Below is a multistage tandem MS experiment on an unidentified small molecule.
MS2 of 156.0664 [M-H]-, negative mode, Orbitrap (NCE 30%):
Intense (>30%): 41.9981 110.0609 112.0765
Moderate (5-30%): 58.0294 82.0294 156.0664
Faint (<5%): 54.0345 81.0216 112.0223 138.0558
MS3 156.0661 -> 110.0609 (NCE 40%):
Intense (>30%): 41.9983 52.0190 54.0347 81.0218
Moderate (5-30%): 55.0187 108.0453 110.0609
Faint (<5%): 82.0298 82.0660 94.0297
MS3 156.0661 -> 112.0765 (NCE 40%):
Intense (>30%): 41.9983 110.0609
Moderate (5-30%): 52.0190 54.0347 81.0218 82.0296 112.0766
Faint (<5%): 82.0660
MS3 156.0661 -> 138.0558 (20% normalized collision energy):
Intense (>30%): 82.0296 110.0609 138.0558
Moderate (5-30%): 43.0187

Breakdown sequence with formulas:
C7H10NO3- -(CH2O2)-> C6H8NO-
C7H10NO3- -(CO2)-> C6H10NO-
C7H10NO3- -(H2O)-> C7H8NO2-
Q: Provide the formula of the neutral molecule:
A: C7H11NO3
Q: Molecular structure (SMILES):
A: O=C(O)CCC1CCC(=O)N1
